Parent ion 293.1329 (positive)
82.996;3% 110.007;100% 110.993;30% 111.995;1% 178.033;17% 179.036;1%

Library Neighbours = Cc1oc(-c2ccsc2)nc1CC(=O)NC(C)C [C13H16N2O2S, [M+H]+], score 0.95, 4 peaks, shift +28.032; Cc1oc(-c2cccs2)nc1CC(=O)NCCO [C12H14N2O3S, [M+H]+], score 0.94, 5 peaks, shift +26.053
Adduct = [M+H]+
Neutral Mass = 292.1245
Candidate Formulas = C15H20N2O2S (+3.7 ppm), C12H16N6O3 (-9.5 ppm), C12H21F5S (-9.5 ppm); 30 CHNOPSFCl formulas within 10 ppm
Formula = C15H20N2O2S
Smiles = CCC(C)(C)NC(=O)Cc1nc(-c2ccsc2)oc1C
Instrument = Bruker timsTOF Pro 2
Collision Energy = 60 eV
Ccs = 173.2
